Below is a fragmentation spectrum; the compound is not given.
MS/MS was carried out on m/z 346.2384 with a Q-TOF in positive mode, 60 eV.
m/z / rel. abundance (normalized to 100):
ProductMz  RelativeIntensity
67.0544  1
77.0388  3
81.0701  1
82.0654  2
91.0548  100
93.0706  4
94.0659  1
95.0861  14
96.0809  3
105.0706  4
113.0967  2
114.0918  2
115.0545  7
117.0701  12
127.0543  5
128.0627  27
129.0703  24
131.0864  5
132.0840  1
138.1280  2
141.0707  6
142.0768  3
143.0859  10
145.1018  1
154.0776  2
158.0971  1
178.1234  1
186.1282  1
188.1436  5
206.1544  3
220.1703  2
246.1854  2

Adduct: [M+H]+
Formula: C21H31NO3
Smiles: c1ccc(CC2(CO)CCN(C(=O)C3CCCOC3CC)CC2)cc1
